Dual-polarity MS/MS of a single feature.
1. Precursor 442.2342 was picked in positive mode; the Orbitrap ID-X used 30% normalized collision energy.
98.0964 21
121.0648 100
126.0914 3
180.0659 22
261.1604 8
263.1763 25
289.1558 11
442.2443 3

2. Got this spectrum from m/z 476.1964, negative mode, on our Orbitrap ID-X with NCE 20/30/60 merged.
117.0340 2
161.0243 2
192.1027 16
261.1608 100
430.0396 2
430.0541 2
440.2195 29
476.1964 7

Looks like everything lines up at 441.2269 from 442.2342 as [M+H]+; 441.2270 from 476.1964 as [M+Cl]- neutral.
Deduce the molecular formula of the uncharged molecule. C24H31N3O5
Peak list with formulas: from the [M+Cl]- precursor, 440.2195 C24H30N3O5-, 261.1608 C15H21N2O2-, 192.1027 C11H14NO2-
Connectivity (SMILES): COc1cccc(CNC(=O)C2(C)CCCN(C(=O)Nc3cc(OC)cc(OC)c3)C2)c1
Annotated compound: N1-(3,5-DIMETHOXYPHENYL)-N3-[(3-METHOXYPHENYL)METHYL]-3-METHYLPIPERIDINE-1,3-DICARBOXAMIDE
